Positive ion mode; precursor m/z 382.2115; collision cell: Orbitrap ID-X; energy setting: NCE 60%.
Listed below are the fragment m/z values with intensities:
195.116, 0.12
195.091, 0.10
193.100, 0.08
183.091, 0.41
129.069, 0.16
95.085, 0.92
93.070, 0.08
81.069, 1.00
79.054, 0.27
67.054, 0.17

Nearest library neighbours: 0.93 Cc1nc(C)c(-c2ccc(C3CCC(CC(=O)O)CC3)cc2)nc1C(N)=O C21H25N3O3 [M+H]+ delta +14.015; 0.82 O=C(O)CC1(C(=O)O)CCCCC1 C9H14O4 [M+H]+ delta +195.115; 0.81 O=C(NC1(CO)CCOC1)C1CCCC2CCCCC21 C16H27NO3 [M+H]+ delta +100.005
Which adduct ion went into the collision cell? [M+H]+
Formula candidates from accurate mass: C10H27F4N9S (-1.1 ppm), C20H29F2N3S (-2.1 ppm), C22H27N3O3 (-2.7 ppm), C16H32ClN3O5 (+3.1 ppm), C14H28FN5O6 (+4.9 ppm); 27 CHNOPSFCl formulas within 5 ppm
What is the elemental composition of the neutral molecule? C22H27N3O3
What's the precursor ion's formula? C22H28N3O3+
Q: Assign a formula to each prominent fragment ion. 183.091 C12H11N2+, 95.085 C7H11+, 81.069 C6H9+
Which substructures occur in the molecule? ester; amide; methoxy; benzene ring
Tentative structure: COC(=O)CC1CCC(c2ccc(-c3nc(C(N)=O)c(C)nc3C)cc2)CC1
